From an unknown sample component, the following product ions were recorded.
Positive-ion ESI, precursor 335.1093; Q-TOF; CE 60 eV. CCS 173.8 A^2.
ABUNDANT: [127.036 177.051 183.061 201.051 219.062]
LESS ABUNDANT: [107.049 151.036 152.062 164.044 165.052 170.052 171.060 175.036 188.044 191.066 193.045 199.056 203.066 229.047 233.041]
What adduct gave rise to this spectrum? [M+H]+
Formula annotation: C18H16F2O4
Assigned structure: c12cc(-c3ccc(F)c(F)c3)c(OC(C)(C)C(=O)O)cc1OCC2
Proper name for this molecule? 2-{[5-(3,4-difluorophenyl)-2,3-dihydro-1-benzofuran-6-yl]oxy}-2-methylpropanoic acid
